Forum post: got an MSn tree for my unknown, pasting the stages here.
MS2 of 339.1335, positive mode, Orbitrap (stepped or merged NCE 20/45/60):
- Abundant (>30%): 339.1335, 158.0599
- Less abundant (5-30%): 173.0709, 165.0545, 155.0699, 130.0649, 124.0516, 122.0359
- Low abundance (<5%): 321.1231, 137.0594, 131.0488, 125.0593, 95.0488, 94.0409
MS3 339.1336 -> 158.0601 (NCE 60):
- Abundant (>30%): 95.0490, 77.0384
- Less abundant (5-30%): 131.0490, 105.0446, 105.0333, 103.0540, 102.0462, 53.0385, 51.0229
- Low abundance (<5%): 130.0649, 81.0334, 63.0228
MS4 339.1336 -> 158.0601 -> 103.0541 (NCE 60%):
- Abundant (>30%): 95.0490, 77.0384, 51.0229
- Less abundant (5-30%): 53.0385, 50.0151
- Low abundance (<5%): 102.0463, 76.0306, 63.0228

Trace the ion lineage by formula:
C19H19N2O4+ -(C9H11NO3)-> C10H8NO+ -(C2HNO)-> C8H7+
Q: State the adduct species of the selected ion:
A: [M+H]+
Q: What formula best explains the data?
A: C19H18N2O4
Q: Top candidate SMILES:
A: COc1cc(OC)cc(C(=O)NCc2ccc(-c3ccoc3)nc2)c1
